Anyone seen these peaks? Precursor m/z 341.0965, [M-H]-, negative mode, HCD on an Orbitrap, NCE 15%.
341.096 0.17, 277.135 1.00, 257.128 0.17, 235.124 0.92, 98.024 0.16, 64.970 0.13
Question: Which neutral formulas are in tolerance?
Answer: C10H20ClFN6O2S (-0.9 ppm), C15H19FN2O4S (-3.4 ppm), C9H18F4N2O7 (-3.6 ppm), C13H18F4N2O2S (+3.7 ppm); 46 CHNOPSFCl formulas within 5 ppm
Question: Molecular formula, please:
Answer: C15H19FN2O4S
Question: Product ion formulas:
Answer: 277.135 C15H18FN2O2-, 235.124 C13H16FN2O-, 98.024 C4H4NO2-, 64.970 HO2S-
Question: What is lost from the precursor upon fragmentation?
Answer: O2S (sulfur dioxide) to 277.135
Question: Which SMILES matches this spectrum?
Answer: N1(C(=O)CNC(C)=O)CCC(c2ccccc2F)S(=O)(=O)CC1
